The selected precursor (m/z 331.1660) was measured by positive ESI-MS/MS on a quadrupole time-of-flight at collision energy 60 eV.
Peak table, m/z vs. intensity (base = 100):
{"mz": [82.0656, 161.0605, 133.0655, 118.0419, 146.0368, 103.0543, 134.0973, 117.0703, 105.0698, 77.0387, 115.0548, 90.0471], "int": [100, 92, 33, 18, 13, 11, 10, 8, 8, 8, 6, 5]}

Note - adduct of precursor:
[M+H]+
Composition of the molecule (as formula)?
C18H22N2O4
Structure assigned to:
2-(6-methoxy-1-benzofuran-3-yl)-1-{6-oxa-2,9-diazaspiro[4.5]decan-9-yl}ethan-1-one
Connectivity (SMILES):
COc1ccc2c(CC(=O)N3CCOC4(CCNC4)C3)coc2c1
